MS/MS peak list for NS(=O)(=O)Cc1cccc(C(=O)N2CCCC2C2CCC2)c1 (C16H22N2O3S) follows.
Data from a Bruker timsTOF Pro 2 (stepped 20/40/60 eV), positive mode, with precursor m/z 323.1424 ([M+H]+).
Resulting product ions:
- s (above 30% of base peak): 91.0552 [C7H7+], 119.0499 [C8H7O+], 198.0227 [C8H8NO3S+], 323.1438 [C16H23N2O3S+]
- m (5-30%): 90.0474 [C7H6+], 118.0421 [C8H6O+], 242.1543 [C16H20NO+]
Collision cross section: 176.2
